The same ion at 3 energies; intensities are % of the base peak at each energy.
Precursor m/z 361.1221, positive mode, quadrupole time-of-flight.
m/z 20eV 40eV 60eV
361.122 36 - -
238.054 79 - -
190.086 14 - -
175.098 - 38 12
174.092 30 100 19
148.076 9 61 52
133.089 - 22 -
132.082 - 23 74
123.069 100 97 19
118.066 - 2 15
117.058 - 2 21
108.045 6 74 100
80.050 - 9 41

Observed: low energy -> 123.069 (C7H9NO+) base peak; high energy -> 108.045 (C6H6NO+) base peak.
1. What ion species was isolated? [M+H]+
2. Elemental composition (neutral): C18H20N2O4S
3. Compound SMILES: COc1ccccc1NS(=O)(=O)c1ccc2c(c1)CCCN2C(C)=O
